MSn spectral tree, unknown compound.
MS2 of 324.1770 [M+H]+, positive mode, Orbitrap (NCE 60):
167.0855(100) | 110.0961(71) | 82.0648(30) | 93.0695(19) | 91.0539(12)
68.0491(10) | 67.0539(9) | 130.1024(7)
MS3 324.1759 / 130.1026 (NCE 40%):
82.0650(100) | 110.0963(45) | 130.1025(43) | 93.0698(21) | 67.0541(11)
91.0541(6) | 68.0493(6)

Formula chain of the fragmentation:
C21H23FNO+, minus C14H10O gives C7H13FN+
Predicted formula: C21H22FNO. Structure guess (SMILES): C1(F)CC2CCC(C1)N2C(=O)Cc1ccc(-c2ccccc2)cc1.
